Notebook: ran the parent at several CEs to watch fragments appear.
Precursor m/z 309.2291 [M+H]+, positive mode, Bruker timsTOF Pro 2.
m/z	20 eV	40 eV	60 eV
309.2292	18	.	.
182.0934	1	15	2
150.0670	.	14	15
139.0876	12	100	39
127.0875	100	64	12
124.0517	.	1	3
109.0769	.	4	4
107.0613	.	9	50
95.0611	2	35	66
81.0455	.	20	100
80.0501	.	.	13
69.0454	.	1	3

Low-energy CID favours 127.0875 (C6H11N2O+), whereas high-energy CID favours 81.0455 (C4H5N2+).
Q: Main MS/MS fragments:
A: 182.0934 C8H12N3O2+, 150.0670 C7H8N3O+, 139.0876 C7H11N2O+, 127.0875 C6H11N2O+, 107.0613 C6H7N2+, 95.0611 C5H7N2+, 81.0455 C4H5N2+, 80.0501 C5H6N+
Q: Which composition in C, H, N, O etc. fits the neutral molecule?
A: C16H28N4O2
Q: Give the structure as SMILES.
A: O(C)CCn1cc(CNC(=O)NC2CCC(C)CC2C)cn1
Q: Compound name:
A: 1-(2,4-dimethylcyclohexyl)-3-{[1-(2-methoxyethyl)-1H-pyrazol-4-yl]methyl}urea
